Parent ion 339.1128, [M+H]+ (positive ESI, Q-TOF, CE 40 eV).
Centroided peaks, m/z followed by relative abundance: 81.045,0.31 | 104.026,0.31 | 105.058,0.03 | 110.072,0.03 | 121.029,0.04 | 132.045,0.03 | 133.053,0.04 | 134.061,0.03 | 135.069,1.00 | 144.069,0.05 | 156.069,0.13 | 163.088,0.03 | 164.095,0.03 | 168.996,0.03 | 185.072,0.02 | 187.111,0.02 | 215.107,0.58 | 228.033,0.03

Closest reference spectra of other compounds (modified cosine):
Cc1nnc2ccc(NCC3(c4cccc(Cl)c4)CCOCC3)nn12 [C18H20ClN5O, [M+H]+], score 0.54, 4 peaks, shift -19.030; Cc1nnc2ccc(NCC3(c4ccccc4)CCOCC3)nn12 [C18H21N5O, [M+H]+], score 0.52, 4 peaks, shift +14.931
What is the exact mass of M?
338.1049
Formula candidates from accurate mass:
C9H21F3N4O2S2 (-0.8 ppm), C14H18N4O4S (+1.9 ppm), C11H16F2N4O6 (+5.1 ppm), C8H18ClF3N6O3 (-7.6 ppm), C18H10N8 (+7.9 ppm); 83 CHNOPSFCl formulas within 10 ppm
Predicted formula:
C14H18N4O4S
Resolved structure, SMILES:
CON(C)S(=O)(=O)c1ccc(C(=O)N(C)Cc2ncc[nH]2)cc1
Compound:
N-[(1H-imidazol-2-yl)methyl]-4-[methoxy(methyl)sulfamoyl]-N-methylbenzamide
